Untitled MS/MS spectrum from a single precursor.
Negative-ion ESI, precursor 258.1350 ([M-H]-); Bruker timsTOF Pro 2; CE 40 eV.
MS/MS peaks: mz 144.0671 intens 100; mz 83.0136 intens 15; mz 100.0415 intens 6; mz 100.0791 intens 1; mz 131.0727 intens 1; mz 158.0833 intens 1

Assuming [M-H]-, subtracting the adduct gives 258.1350 + 1.0073 = 259.1423 Da for the neutral.
10 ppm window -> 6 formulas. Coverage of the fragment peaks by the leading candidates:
C8H17F4N5 +1.0 ppm, 1%
C12H21NO5 +1.2 ppm, 99%
C13H17N5O -4.0 ppm, 14%
C13H22FNOS +6.4 ppm, 1%
C10H18FN5O2 -8.4 ppm, 99%
Tie-break: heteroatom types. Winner C12H21NO5 (+1.2 ppm, RDBE 3); runner-up C10H18FN5O2 needs more element kinds.
MS2 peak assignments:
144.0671 C6H10NO3-, loss of C6H10O2
100.0415 C4H6NO2-, loss of C8H14O3
83.0136 C4H3O2-, loss of C8H17NO3
Each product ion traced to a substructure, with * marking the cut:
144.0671 *N1CCOCC1CC(=O)O
83.0136 *CC(*)CC(=O)O
Spectrum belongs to 2-{4-[2-(tert-butoxy)acetyl]morpholin-3-yl}acetic acid (C12H21NO5); structure given as C(=O)(COC(C)(C)C)N1CCOCC1CC(=O)O.
